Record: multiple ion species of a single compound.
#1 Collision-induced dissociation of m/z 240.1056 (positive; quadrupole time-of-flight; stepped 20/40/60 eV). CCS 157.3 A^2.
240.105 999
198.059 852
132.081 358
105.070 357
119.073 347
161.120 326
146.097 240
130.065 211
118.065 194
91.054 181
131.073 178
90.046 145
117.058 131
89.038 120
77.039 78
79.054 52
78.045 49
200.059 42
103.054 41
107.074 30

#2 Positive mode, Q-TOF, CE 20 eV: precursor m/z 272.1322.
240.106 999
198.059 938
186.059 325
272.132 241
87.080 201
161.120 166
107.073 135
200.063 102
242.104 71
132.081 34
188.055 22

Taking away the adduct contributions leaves 271.1245 from 240.1056 as [M+H-CH3OH]+, 271.1249 from 272.1322 as [M+H]+.
Formula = C13H21NO3S
Fragments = from the [M+H-CH3OH]+ precursor, 198.059 C9H12NO2S+, 161.120 C11H15N+, 146.097 C10H12N+, 132.081 C9H10N+, 91.054 C7H7+
Smiles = CCC(COC)Nc1ccc(C)c(S(C)(=O)=O)c1
